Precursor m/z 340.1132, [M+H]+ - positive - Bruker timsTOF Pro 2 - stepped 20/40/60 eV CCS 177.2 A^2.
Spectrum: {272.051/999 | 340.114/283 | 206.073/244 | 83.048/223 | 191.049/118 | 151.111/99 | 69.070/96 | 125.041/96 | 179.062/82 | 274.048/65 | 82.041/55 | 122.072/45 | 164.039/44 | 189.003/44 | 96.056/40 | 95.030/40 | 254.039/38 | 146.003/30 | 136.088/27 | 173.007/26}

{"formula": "C15H18FN3O3S", "name": "N-[1-(1-cyclopropylethyl)-1H-pyrazol-5-yl]-4-fluoro-3-methoxybenzene-1-sulfonamide", "smiles": "COc1cc(S(=O)(=O)Nc2ccnn2C(C)C2CC2)ccc1F"}
